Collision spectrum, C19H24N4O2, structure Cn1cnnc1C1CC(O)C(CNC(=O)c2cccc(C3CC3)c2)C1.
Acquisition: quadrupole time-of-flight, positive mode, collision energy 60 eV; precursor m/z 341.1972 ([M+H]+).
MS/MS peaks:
m/z:
77.0398 79.0557 84.0566 89.0395 91.0554 115.0552 117.0708 145.0661 147.0794 148.0879 162.1032
rel. int.:
3.0 2.3 3.8 3.2 47.8 100.0 28.2 40.7 6.2 2.4 4.9
